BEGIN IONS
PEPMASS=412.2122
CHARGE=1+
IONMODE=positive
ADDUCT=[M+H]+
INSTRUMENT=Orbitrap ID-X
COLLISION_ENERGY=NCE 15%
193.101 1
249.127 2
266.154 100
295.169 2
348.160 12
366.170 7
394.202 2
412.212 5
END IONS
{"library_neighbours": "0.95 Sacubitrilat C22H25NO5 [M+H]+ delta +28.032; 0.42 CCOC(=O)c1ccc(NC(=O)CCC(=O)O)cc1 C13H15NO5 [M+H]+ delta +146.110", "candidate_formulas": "C20H25F4N5 (+0.8 ppm), C24H29NO5 (+0.9 ppm), C12H29F4N7O2S (+2.4 ppm), C14H27F6N5O2 (-4.8 ppm), C15H34N5O4PS (-4.8 ppm); 35 CHNOPSFCl formulas within 5 ppm", "formula": "C24H29NO5", "fragments": "366.170 C22H24NO4+, 348.160 C22H22NO3+, 266.154 C18H20NO+", "neutral_losses": "C2H6O (ethanol) to 366.170", "class": "Benzenoids > Benzene and substituted derivatives > Biphenyls and derivatives", "smiles": "CCOC(=O)C(C)CC(Cc1ccc(-c2ccccc2)cc1)NC(=O)CCC(=O)O", "name": "Sacubitril"}
